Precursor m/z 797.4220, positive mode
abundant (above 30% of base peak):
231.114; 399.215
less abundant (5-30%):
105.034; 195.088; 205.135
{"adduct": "[2M+H]+", "formula": "C20H26N6O3", "fragments": "231.114 C13H15N2O2+, 205.135 C12H17N2O+, 195.088 C8H11N4O2+", "diagnostic_ions": "105.034 = benzoyl", "groups": "amide, urea, benzene ring, piperidine, pyrazole", "smiles": "CN(C)C(=O)Cn1cc(NC(=O)N2CCC(NC(=O)c3ccccc3)CC2)cn1", "instrument": "Bruker timsTOF Pro 2", "collision_energy": "stepped 20/40/60 eV", "ccs": "282.8"}
